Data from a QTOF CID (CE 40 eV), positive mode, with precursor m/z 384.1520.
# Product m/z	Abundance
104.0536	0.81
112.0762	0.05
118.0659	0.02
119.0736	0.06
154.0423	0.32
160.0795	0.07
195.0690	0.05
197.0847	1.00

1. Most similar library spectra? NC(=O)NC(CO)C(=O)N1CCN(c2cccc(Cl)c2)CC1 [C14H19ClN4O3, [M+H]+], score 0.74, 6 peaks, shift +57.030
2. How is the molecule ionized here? [M+H]+
3. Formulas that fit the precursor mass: C18H26ClN3O2S (+3.4 ppm), C11H25F3N3O6P (+3.7 ppm), C16H28ClFNO4P (+4.9 ppm), C15H24ClF2N3O4 (+6.2 ppm), C14H24F2N3O5P (+6.7 ppm); 100 CHNOPSFCl formulas within 10 ppm
4. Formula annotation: C18H26ClN3O2S
5. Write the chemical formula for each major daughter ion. 197.0847 C10H14ClN2+; 160.0795 C7H14NOS+; 154.0423 C8H9ClN+; 119.0736 C8H9N+; 104.0536 C4H10NS+
6. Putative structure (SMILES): O=C(CC)NC(CCSC)C(=O)N1CCN(c2cccc(Cl)c2)CC1
